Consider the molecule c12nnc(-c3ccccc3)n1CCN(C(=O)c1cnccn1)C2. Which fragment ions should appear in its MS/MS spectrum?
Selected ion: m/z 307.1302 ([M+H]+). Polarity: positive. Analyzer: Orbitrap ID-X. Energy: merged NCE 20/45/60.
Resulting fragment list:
52.0180/34 = C3H2N+|79.0285/29 = C4H3N2+|97.0394/378|103.0539/21|104.0492/308|125.0344/110|150.0661/191 = C7H8N3O+|158.0711/148 = C9H8N3+|159.0790/28 = C9H9N3+|176.0819/143|200.1057/49 = C11H12N4+|307.1300/999 = C16H15N6O+
